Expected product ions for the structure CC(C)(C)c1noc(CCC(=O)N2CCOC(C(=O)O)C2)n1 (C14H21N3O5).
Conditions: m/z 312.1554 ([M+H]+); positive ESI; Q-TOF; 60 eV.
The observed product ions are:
84.045 <13> "C4H6NO+"
86.060 <100> "C4H8NO+"
112.039 <10> "C5H6NO2+"
130.051 <45> "C5H8NO3+"
132.065 <6> "C5H10NO3+"
158.082 <12> "C7H12NO3+"
186.077 <13> "C8H12NO4+"
